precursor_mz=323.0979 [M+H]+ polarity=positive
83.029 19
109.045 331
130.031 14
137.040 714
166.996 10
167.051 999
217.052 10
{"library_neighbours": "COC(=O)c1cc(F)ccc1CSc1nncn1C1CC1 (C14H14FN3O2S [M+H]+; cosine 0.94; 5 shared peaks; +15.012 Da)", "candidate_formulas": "C22H11FN2 (0.0 ppm), C12H9F3N8 (+1.2 ppm), C14H15FN4O2S (+2.0 ppm), C12H19ClN2O6 (-7.9 ppm), C13H20Cl2F4 (+8.7 ppm); 72 CHNOPSFCl formulas within 10 ppm", "formula": "C14H15FN4O2S", "precursor_ion": "C14H16FN4O2S+", "fragments": "167.051 C9H8FO2+, 137.040 C8H6FO+, 109.045 C7H6F+", "smiles": "S(Cc1ccc(F)cc1C(=O)OC)c1nnc(N)n1C1CC1", "instrument": "Bruker timsTOF Pro 2", "collision_energy": "40 eV", "ccs": "169.4"}
